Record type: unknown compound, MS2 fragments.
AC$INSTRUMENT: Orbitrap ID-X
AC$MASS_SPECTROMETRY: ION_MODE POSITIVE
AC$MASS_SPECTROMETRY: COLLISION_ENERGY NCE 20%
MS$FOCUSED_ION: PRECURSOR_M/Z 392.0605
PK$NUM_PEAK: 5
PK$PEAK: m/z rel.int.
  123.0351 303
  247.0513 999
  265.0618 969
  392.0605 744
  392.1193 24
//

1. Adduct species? [M+H]+
2. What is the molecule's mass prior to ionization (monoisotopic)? 391.0535
3. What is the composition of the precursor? C18H13ClF2N3O3+
4. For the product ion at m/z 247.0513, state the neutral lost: C6H5ClFN
5. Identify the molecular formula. C18H12ClF2N3O3
6. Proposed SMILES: COc1cc(=O)n(-c2ccc(F)cc2)nc1C(=O)Nc1ccc(F)c(Cl)c1
